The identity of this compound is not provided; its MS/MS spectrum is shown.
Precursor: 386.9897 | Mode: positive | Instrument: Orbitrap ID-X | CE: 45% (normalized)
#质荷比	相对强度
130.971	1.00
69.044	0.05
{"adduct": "[M+H]+", "formula": "C16H13Cl3N2OS", "class": "Benzenoids > Benzene and substituted derivatives > Benzylethers", "name": "Tioconazole", "smiles": "Clc1ccc(C(Cn2ccnc2)OCc2ccsc2Cl)c(Cl)c1"}
